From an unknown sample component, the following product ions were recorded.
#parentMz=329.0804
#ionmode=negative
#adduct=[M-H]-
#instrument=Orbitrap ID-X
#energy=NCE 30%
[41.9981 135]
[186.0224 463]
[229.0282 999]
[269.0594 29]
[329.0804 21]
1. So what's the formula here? C13H18N2O6S
2. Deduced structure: COc1ccc(S(=O)(=O)NC(C)(C)CC(=O)O)cc1C(N)=O
